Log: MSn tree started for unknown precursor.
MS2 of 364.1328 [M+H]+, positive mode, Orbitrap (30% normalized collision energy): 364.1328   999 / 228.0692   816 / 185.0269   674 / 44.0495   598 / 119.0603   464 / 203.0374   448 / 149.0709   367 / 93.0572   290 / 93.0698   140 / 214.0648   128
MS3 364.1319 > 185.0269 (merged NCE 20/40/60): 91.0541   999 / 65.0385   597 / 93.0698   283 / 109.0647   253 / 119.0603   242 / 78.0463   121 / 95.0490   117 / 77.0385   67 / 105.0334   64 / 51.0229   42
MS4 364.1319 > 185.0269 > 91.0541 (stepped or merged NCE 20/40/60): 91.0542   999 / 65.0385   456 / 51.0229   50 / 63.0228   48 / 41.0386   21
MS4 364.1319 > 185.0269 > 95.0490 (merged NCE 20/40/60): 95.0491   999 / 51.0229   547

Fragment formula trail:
C17H22N3O4S+ -(C9H13N3O)-> C8H9O3S+ -(CH2O3S)-> C7H7+
Formula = C17H21N3O4S
Smiles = S(=O)(=O)(c1cc(C)ccc1OC)N(C)CC(=O)NCc1ccncc1
